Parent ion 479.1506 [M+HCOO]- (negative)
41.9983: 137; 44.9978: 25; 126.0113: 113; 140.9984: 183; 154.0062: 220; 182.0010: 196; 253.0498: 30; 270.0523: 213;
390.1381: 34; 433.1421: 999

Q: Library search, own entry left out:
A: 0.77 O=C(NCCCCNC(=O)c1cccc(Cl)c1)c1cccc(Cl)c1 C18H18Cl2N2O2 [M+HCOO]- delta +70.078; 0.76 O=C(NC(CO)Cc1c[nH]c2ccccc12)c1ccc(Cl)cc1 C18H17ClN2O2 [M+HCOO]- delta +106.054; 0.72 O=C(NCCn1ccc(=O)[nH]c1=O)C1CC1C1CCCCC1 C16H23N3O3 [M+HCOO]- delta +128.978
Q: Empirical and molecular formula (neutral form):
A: C21H24ClFN4O3
Q: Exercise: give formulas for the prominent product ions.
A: 154.0062 C7H5ClNO-; 126.0113 C6H5ClN-; 41.9983 CNO-
Q: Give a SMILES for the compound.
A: c1cc(CN2CCN(C(=O)COc3ccc(Cl)cc3NC(N)=O)C(C)C2)ccc1F
Q: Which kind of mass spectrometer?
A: Orbitrap ID-X, MSn scans merged into one pseudo-MS2
Q: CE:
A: merged NCE 15/20/40/60
